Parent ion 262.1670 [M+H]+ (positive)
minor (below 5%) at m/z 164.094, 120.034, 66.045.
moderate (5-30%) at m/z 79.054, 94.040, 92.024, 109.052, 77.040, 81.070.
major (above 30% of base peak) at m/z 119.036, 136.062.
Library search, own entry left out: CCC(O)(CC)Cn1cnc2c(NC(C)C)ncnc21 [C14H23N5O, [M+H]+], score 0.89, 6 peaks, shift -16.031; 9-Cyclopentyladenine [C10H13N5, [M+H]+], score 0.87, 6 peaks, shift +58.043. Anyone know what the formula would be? C13H19N5O. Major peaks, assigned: 164.094 C7H10N5+; 136.062 C5H6N5+; 119.036 C5H3N4+; 81.070 C6H9+; 79.054 C6H7+; 77.040 C6H5+. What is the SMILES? CCn1cnc2c(NC3CCC(O)CC3)ncnc21. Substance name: (1r,4r)-4-[(9-ethyl-9H-purin-6-yl)amino]cyclohexan-1-ol. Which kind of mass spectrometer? Bruker timsTOF Pro 2. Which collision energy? 60 eV. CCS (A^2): 163.2.
